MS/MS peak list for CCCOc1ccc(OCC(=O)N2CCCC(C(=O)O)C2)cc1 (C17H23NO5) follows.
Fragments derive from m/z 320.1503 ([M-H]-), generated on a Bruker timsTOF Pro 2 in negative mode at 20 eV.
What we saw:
108.0218 83 C6H4O2-
128.0722 171 C6H10NO2-
151.0766 182 C9H11O2-
175.1000 102 C11H13NO-
208.0979 161 C11H14NO3-
218.1549 298 C14H20NO-
276.1612 144 C16H22NO3-
320.1510 999 C17H22NO5-
